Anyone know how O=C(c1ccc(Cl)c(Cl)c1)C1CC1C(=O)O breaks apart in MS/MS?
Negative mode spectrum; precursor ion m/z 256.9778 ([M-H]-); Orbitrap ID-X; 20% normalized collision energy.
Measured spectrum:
141.0338(3%) C10H5O-
177.0104(7%) C10H6ClO-
194.9763(2%) C10H5Cl2-
197.9634(55%) C9H4Cl2O-
212.9868(100%) C10H7Cl2O-
256.9767(59%) C11H7Cl2O3-
